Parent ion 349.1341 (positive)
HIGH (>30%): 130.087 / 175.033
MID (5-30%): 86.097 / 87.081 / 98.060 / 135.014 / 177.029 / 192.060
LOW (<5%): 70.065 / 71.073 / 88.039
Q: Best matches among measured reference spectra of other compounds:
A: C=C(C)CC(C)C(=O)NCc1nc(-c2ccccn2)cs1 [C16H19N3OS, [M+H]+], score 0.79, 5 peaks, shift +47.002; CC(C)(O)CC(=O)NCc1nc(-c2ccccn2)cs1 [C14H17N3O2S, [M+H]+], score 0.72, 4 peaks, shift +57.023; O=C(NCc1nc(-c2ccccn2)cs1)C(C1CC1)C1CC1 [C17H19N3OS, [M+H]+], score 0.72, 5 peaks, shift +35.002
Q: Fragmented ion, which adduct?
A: [M+H]+
Q: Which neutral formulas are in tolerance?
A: C16H20N4O3S (+3.5 ppm), C14H17FN8S (-3.6 ppm), C9H20F3N6O3P (-5.3 ppm), C19H16F4N2 (+5.3 ppm), C12H24Cl2F2N4O (-7.8 ppm); 85 CHNOPSFCl formulas within 10 ppm
Q: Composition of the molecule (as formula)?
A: C16H20N4O3S
Q: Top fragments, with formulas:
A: 192.060 C9H10N3S+, 175.033 C9H7N2S+, 130.087 C6H12NO2+, 98.060 C5H8NO+, 87.081 C5H11O+, 86.097 C5H12N+
Q: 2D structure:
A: COC(=O)NC(C(=O)NCc1nc(-c2ccccn2)cs1)C(C)C
Q: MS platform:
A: Bruker timsTOF Pro 2
Q: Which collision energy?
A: 40 eV
Q: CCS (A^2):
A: 178.2
